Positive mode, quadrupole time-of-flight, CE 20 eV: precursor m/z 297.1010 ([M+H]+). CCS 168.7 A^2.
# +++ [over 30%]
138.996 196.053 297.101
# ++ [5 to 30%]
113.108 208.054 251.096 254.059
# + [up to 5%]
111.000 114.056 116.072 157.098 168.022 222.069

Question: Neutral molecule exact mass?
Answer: 296.0928
Question: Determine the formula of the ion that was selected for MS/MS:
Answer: C14H18ClN2O3+
Question: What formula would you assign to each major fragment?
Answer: 254.059 C12H13ClNO3+; 251.096 C13H16ClN2O+; 208.054 C11H11ClNO+; 196.053 C10H11ClNO+; 157.098 C7H13N2O2+; 138.996 C7H4ClO+; 116.072 C5H10NO2+; 113.108 C6H13N2+
Question: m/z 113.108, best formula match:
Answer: C6H13N2+
Question: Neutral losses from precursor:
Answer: CH2O2 (formic acid (or H2O + CO)) to 251.096
Question: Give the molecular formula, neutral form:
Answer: C14H17ClN2O3
Question: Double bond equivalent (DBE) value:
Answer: 7
Question: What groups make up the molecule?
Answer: carboxylic acid; amide; tertiary amine; benzene ring; aryl chloride
Question: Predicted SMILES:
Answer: O=C(O)CN1CCCN(C(=O)c2cccc(Cl)c2)CC1
